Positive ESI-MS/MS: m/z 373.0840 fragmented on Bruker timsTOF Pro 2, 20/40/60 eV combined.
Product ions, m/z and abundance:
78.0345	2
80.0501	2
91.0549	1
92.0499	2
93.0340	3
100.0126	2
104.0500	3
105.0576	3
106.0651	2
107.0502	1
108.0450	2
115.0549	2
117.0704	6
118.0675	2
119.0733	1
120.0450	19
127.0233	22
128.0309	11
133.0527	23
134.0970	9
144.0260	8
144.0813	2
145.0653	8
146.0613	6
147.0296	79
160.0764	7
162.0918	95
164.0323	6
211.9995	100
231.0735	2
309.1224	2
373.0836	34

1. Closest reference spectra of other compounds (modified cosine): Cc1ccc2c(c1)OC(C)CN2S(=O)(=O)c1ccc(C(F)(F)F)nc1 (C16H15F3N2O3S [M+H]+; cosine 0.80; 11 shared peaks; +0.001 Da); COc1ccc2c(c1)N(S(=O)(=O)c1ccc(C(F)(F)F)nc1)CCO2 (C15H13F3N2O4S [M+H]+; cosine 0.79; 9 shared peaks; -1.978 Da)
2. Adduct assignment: [M+H]+
3. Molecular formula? C16H15F3N2O3S
4. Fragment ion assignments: 211.9995 C6H5F3NO2S+; 162.0918 C10H12NO+; 145.0653 C10H9O+; 134.0970 C9H12N+; 133.0527 C8H7NO+; 128.0309 C6H4F2N+; 117.0704 C9H9+; 93.0340 C6H5O+
5. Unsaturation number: 9
6. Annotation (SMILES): CCC1CN(S(=O)(=O)c2ccc(C(F)(F)F)nc2)c2ccccc2O1
